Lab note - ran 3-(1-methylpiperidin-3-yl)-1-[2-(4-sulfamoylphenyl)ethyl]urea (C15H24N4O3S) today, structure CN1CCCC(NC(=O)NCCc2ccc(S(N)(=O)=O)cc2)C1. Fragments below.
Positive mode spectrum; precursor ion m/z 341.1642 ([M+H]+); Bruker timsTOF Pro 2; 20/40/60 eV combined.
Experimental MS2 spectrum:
strong (>30%): 98.0970 [C6H12N+] 341.1644 [C15H25N4O3S+] 115.1232 [C6H15N2+]
medium (5-30%): 141.1024 [C7H13N2O+] 70.0650 [C4H8N+]
weak (<5%): 96.0797 [C6H10N+]
Ion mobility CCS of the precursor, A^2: 171.0
